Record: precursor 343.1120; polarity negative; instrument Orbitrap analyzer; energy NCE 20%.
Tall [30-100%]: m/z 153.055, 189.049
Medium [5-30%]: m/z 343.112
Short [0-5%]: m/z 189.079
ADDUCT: [M-H]-
NEUTRAL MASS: 344.1195
CANDIDATE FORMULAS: C18H20N2O3S (-0.5 ppm), C17H22ClFO4 (+0.6 ppm), C13H20F4N2O2S (+3.2 ppm); 39 CHNOPSFCl formulas within 5 ppm
FORMULA: C18H20N2O3S
SMILES: Cc1ccc(-c2csc(NC(=O)C3CCCCC3C(=O)O)n2)cc1
